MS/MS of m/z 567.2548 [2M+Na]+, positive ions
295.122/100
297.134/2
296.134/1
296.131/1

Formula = C13H18F2N2O2
Instrument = Bruker timsTOF Pro 2
Collision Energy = stepped 20/40/60 eV
Ccs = 221.2
